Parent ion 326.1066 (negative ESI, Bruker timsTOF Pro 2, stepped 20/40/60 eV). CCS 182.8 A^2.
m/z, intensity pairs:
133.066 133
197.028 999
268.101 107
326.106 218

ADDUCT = [M-H]-
FORMULA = C15H21NO5S
PRECURSOR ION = C15H20NO5S-
SMILES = CCC(C)N(CC(=O)O)S(=O)(=O)c1ccc2c(c1)CC(C)O2
